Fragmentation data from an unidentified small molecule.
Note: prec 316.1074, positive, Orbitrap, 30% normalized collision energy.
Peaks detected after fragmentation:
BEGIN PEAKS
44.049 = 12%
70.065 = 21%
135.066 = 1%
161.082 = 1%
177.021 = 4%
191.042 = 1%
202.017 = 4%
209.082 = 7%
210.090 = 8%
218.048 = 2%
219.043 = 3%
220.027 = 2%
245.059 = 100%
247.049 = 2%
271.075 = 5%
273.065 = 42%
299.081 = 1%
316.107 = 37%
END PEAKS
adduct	[M+H]+
neutral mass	315.0999
precursor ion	C14H15ClN7+
fragments	273.065 C12H10ClN6+, 70.065 C4H8N+, 44.049 C2H6N+
formula	C14H14ClN7
rdbe	11
groups	secondary amine, benzene ring, piperazine, pyrimidine, aryl chloride
smiles	Clc1ccc(-n2nnc3c(N4CCNCC4)ncnc32)cc1
name	3-(4-chlorophenyl)-7-(piperazin-1-yl)-3H-[1,2,3]triazolo[4,5-d]pyrimidine
